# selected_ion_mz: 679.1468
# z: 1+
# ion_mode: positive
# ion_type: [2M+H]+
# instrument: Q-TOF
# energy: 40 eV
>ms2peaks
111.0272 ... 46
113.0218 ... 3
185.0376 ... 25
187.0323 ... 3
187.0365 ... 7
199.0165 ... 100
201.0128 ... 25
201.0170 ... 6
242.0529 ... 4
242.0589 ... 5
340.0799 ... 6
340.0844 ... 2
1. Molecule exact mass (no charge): 339.0696
2. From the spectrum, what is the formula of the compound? C16H18ClNO3S
3. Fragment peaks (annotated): 242.0589 C11H13ClNO3+, 111.0272 C6H7S+
4. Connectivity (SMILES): COc1cc(C(=O)N(C)Cc2sccc2C)cc(Cl)c1OC
